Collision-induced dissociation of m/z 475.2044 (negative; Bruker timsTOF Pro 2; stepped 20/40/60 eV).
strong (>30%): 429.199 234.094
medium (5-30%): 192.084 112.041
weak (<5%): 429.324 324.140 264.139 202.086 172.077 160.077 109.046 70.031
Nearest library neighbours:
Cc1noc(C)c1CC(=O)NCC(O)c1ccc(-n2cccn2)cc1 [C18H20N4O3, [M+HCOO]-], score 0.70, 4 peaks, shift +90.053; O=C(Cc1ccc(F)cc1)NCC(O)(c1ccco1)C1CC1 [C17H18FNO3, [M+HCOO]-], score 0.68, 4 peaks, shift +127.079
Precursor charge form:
[M+HCOO]-
From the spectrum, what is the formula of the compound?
C27H27FN2O2
SMILES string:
O=C(NCCc1ccc(F)cc1)C1CCC(=O)N(Cc2ccccc2)C1c1ccccc1
Exam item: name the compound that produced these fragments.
1-benzyl-N-[2-(4-fluorophenyl)ethyl]-6-oxo-2-phenylpiperidine-3-carboxamide
